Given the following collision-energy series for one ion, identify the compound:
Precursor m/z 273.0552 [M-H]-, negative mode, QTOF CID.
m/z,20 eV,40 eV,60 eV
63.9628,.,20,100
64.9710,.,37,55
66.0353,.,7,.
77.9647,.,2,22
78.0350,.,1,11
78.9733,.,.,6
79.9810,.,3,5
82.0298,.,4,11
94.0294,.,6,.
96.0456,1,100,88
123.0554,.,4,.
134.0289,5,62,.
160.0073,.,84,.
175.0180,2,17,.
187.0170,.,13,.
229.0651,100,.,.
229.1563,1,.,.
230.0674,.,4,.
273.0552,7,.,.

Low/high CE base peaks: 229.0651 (C9H13N2O3S-) / 63.9628 (O2S-).
Fragments	229.0651 C9H13N2O3S-, 187.0170 C6H7N2O3S-, 175.0180 C5H7N2O3S-, 160.0073 C5H6NO3S-, 134.0289 C4H8NO2S-, 96.0456 C5H6NO-, 82.0298 C4H4NO-, 78.0350 C5H4N-
Formula	C10H14N2O5S
Smiles	O=S(=O)(c1c(C)noc1C)N1CCC(C(=O)O)C1
